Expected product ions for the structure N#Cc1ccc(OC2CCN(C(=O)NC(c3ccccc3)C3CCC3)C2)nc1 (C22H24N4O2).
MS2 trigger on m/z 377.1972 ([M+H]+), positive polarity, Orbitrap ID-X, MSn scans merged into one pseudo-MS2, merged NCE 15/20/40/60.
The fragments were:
m_z = [41.0386,53.0385,56.0130,65.0385,67.0541,68.0494,70.0650,91.0540,96.0443,113.0708,121.0395,145.1011,173.0710,190.0975,216.0768,233.1033];
h = [0.09,0.11,0.08,0.16,0.11,0.08,0.68,1.00,0.12,0.22,0.28,0.53,0.14,0.10,0.99,0.79];
assignment = ["C3H5+","C4H5+","C2H2NO+","C5H5+","C5H7+","C4H6N+","C4H8N+","C7H7+","C5H6NO+","C5H9N2O+","C6H5N2O+","C11H13+","C10H9N2O+","C10H12N3O+","C11H10N3O2+","C11H13N4O2+"]
